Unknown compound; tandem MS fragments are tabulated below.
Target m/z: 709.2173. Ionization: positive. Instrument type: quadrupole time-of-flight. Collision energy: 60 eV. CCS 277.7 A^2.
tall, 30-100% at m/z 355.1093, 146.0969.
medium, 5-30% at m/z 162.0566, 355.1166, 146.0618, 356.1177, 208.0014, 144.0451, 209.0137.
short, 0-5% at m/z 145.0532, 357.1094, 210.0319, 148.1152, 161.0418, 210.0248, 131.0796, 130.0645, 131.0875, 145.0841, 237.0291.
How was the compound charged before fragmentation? [2M+H]+
Elemental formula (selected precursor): C38H37N4O6S2+
Which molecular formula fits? C19H18N2O3S
RDBE: 12
Structure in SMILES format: CC1c2ccccc2CCN1S(=O)(=O)c1ccc2[nH]c(=O)ccc2c1
